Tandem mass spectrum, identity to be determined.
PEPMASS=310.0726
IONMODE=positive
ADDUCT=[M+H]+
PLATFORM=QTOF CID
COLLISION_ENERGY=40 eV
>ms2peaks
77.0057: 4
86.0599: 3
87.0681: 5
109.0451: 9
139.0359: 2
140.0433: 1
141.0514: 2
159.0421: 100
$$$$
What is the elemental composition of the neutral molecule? C12H14F3NO3S
SMILES: CNC(=O)C(C)S(=O)(=O)Cc1cccc(C(F)(F)F)c1
What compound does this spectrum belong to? N-methyl-2-{[3-(trifluoromethyl)phenyl]methanesulfonyl}propanamide
